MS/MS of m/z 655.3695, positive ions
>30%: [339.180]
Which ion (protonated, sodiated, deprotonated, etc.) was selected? [2M+Na]+
State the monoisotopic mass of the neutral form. 316.1899
Formula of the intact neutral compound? C17H24N4O2
Ring/double-bond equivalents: 8
Which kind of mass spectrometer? Bruker timsTOF Pro 2
Which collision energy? 40 eV
Collision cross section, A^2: 257.3
